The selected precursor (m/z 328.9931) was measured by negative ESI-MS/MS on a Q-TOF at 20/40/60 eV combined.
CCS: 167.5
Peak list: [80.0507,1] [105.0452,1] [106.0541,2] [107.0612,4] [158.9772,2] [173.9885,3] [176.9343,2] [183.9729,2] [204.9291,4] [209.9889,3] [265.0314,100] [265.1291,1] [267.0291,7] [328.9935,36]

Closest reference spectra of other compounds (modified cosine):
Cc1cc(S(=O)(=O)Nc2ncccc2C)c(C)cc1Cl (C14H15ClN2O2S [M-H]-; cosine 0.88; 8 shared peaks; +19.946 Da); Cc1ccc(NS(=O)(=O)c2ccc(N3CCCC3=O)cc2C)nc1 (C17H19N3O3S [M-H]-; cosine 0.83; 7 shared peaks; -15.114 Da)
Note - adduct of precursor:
[M-H]-
Formula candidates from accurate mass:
C13H12Cl2N2O2S (+2.2 ppm), C8H11FN2O7S2 (+3.7 ppm), C8H6ClF3N4O5 (+7.6 ppm); 116 CHNOPSFCl formulas within 10 ppm
Determine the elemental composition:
C13H12Cl2N2O2S
Note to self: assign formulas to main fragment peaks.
204.9291 C7H3Cl2OS-, 107.0612 C6H7N2-
Q: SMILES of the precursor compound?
Cc1cc(Cl)c(Cl)cc1S(=O)(=O)Nc1ncccc1C
Record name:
4,5-dichloro-2-methyl-N-(3-methylpyridin-2-yl)benzene-1-sulfonamide
